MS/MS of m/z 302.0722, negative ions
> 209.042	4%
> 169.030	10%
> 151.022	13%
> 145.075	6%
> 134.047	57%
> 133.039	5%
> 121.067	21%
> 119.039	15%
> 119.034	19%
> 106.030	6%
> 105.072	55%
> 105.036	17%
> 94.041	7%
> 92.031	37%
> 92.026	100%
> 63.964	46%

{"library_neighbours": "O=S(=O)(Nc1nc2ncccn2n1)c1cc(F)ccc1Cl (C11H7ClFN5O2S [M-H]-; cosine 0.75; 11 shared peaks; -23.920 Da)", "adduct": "[M-H]-", "formula": "C13H13N5O2S", "smiles": "Cc1ccc(C)c(S(=O)(=O)Nc2nc3ncccn3n2)c1", "instrument": "Bruker timsTOF Pro 2", "collision_energy": "60 eV", "ccs": "169.0"}
